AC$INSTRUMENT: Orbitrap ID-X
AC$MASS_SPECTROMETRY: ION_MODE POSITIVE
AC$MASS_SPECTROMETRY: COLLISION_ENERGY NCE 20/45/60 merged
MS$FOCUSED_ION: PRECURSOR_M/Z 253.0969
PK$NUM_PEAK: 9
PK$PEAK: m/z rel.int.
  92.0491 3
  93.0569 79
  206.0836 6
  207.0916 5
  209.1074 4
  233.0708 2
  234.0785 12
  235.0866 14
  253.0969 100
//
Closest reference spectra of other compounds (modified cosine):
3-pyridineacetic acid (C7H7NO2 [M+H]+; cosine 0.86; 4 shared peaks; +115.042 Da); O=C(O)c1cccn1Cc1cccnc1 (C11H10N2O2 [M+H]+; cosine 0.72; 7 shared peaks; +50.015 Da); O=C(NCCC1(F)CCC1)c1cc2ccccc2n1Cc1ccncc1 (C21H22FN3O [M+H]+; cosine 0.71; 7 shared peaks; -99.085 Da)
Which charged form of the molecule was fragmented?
[M+H]+
Formula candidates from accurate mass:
C15H12N2O2 (-1.0 ppm), C6H14FN6O2P (-1.4 ppm), C7H16N4O4S (+1.6 ppm), C10H13ClN6 (+2.4 ppm), C10H15F3N2S (-4.7 ppm); 11 CHNOPSFCl formulas within 5 ppm
Candidate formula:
C15H12N2O2
Which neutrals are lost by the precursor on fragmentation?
H2O (water) to 235.0866, CO2 (carbon dioxide) to 209.1074, CH2O2 (formic acid (or H2O + CO)) to 207.0916
2D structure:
c1cc(Cn2c(C(=O)O)cc3ccccc32)ccn1
